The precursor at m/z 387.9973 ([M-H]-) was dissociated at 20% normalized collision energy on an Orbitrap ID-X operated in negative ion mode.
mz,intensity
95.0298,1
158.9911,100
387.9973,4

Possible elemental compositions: C11H14Cl2F5NO2S (+0.8 ppm), C16H14Cl2FNO3S (-2.5 ppm), C10H8F4N3O7P (+2.5 ppm), C15H11ClF3N3S2 (+2.8 ppm); 98 CHNOPSFCl formulas within 5 ppm
Molecular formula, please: C16H14Cl2FNO3S
Identify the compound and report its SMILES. O=C(CCCS(=O)(=O)c1ccc(F)cc1)Nc1cccc(Cl)c1Cl
